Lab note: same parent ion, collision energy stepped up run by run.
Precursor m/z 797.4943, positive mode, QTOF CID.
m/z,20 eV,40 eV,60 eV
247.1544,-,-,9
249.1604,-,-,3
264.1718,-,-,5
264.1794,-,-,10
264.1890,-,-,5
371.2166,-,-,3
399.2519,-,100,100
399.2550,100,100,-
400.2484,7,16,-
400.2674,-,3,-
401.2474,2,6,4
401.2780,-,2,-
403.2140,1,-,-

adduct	[2M+H]+
formula	C21H30N6O2
smiles	COc1cc(C(C)NC2CCN(c3nc(C(=O)N(C)C)nc(C)c3C)C2)ccn1
name	4-[(3R)-3-{[1-(2-methoxypyridin-4-yl)ethyl]amino}pyrrolidin-1-yl]-N,N,5,6-tetramethylpyrimidine-2-carboxamide
